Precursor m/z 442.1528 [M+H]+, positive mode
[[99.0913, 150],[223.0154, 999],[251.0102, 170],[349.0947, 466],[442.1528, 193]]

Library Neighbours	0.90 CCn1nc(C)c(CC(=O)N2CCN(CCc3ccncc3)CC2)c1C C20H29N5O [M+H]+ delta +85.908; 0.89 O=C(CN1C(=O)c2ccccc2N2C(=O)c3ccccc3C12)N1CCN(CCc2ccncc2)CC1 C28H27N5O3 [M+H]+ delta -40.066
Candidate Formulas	C23H24ClN3O4 (0.0 ppm), C13H30ClF2N5O3S2 (+1.9 ppm), C16H21ClFN9O3 (+3.5 ppm); 107 CHNOPSFCl formulas within 5 ppm
Formula	C23H24ClN3O4
Fragments	349.0947 C17H18ClN2O4+; 251.0102 C12H8ClO4+; 223.0154 C11H8ClO3+; 99.0913 C5H11N2+
Smiles	Cc1c(CC(=O)N2CCN(CCc3ccccn3)CC2)c(=O)oc2cc(O)c(Cl)cc12
Instrument	Orbitrap ID-X
Collision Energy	stepped or merged NCE 20/30/60
